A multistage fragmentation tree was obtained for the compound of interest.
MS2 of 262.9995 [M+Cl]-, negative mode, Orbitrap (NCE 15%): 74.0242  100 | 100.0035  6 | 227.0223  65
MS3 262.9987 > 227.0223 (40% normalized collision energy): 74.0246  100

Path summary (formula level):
C9H9Cl2N2O3- -(ClH)-> C9H8ClN2O3-
formula: C9H9ClN2O3
smiles: O=C(O)CNC(=O)Nc1cccc(Cl)c1
